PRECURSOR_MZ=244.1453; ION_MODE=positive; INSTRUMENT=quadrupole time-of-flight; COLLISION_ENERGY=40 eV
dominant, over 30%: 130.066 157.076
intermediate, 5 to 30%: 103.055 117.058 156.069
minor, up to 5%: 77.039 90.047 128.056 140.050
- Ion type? [M+H]+
- Give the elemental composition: C14H17N3O
- What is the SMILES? c1cccc(CNC2CCOC2)c1-n1cccn1
- Putative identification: N-{[2-(1H-pyrazol-1-yl)phenyl]methyl}oxolan-3-amine
